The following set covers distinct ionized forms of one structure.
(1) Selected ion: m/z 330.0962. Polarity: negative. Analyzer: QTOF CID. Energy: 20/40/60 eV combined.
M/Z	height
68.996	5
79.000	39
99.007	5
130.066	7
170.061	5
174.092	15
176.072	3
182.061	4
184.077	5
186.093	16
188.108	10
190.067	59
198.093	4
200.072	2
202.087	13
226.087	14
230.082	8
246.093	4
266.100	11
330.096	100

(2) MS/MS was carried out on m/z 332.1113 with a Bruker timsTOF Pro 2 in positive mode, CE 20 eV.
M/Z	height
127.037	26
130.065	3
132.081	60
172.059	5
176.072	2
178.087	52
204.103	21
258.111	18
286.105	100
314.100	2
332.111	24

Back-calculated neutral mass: 331.1035 from 330.0962 as [M-H]-; 331.1040 from 332.1113 as [M+H]+.
Formula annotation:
C15H16F3NO4
Peak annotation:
from the [M-H]- precursor, 226.087 C14H12NO2-; 202.087 C12H12NO2-; 186.093 C12H12NO-; 174.092 C11H12NO-; 79.000 C2HF2O-
Structure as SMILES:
CC(OCC(F)(F)F)C(=O)N1Cc2ccccc2CC1C(=O)O
Chemical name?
2-[2-(2,2,2-trifluoroethoxy)propanoyl]-1,2,3,4-tetrahydroisoquinoline-3-carboxylic acid
